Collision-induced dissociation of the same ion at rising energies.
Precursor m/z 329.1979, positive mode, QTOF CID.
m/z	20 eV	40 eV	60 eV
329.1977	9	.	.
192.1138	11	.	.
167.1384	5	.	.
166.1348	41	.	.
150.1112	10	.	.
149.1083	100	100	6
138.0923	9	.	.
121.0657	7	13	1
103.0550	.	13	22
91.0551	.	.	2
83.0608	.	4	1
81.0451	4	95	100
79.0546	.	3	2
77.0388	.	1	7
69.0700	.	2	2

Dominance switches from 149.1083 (C9H13N2+) to 81.0451 (C4H5N2+) across the collision energy range.
Adduct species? [M+H]+. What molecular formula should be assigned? C18H24N4O2. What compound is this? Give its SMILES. O=C(NCc1ccn(C2CCCC2)n1)NC(CO)c1ccccc1.
